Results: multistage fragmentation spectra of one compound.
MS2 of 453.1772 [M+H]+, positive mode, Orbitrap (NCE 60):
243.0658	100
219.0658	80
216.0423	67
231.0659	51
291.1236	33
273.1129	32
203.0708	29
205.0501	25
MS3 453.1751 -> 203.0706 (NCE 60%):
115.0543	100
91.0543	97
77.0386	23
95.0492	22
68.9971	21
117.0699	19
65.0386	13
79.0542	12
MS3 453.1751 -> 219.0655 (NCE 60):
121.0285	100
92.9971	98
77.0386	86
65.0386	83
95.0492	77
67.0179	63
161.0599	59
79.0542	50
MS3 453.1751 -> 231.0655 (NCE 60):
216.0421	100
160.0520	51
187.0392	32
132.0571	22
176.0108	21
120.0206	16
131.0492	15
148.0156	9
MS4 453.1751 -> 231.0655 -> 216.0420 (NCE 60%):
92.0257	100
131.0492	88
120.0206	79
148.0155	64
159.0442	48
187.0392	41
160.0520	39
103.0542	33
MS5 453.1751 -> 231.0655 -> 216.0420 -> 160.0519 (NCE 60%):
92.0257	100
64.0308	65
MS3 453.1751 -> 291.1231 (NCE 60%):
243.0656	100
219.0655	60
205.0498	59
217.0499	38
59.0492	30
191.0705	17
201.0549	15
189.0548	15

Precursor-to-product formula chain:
C22H29O10+ -(C10H18O7)-> C12H11O3+
C22H29O10+ -(C10H18O6)-> C12H11O4+
C22H29O10+ -(C9H18O6)-> C13H11O4+ -(CH3)-> C12H8O4+ -(C2O2)-> C10H8O2+
C22H29O10+ -(C6H10O5)-> C16H19O5+
Formula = C22H28O10
Class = Benzopyrans / 1-benzopyrans
Np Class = Polyketides > Chromanes > Chromones
Name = 5-O-Methylvisammioside
Smiles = c1(C)cc(=O)c2c(OC)c3c(cc2o1)OC(C(C)(C)OC1OC(CO)C(O)C(O)C1O)C3
Reported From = Saposhnikovia divaricata
